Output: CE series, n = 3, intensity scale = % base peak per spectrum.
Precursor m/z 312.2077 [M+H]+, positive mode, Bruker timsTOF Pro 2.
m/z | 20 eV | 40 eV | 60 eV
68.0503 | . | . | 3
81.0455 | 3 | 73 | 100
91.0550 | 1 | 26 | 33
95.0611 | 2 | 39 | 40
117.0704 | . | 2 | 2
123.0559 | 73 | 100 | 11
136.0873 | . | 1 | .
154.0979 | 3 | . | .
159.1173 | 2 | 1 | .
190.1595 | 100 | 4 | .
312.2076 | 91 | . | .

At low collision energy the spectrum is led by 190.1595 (C13H20N+); at high energy, 81.0455 (C4H5N2+) takes over.
Question: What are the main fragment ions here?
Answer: 190.1595 C13H20N+; 123.0559 C6H7N2O+; 95.0611 C5H7N2+; 91.0550 C7H7+; 81.0455 C4H5N2+
Question: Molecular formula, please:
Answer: C19H25N3O
Question: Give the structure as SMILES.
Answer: CN(C(=O)CCc1c[nH]cn1)C1CCCC1Cc1ccccc1
